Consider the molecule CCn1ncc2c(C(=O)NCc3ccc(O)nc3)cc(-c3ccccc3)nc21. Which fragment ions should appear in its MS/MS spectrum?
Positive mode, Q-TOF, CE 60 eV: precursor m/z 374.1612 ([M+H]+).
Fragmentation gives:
<mz>239.094 194.072 183.092 108.045 196.088 104.050 168.075 167.069 115.055 80.050 222.067 91.029 141.070 156.081 267.125 223.108 152.050 142.067 222.099</mz>
<intensity>100.0 35.0 33.5 26.9 25.8 24.6 19.1 14.8 14.3 12.1 11.8 10.7 9.3 9.1 8.7 7.8 7.5 6.4 5.7</intensity>
<ion>"C13H11N4O+" "C12H8N3+" "" "C6H6NO+" "C12H10N3+" "" "" "" "" "C5H6N+" "C13H8N3O+" "" "" "" "C15H15N4O+" "" "" "" ""</ion>
Collision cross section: 199.0
